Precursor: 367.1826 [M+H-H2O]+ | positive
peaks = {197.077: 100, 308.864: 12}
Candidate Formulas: C19H26F2N2O4 (-0.5 ppm), C12H23F3N8O3 (+3.6 ppm), C15H28N8S2 (-5.1 ppm), C13H29ClN6O5 (-7.6 ppm); 80 CHNOPSFCl formulas within 10 ppm
Formula: C19H26F2N2O4
Groups: alcohol; urea; benzene ring
Smiles: CN(CC1(O)CCOCC1)C(=O)NC1CCCc2cc(OC(F)F)ccc21
Instrument: Bruker timsTOF Pro 2
Collision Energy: 20 eV
Ccs: 186.6
